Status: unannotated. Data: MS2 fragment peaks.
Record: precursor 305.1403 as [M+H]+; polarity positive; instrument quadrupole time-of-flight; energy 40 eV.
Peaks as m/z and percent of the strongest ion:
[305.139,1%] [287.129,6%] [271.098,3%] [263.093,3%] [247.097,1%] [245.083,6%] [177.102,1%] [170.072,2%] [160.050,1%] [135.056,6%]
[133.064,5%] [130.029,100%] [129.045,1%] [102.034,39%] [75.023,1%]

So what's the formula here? C18H16N4O
What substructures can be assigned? amide, nitrile, benzene ring, imidazole
2D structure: CCCn1c(NC(=O)c2ccc(C#N)cc2)nc2ccccc21
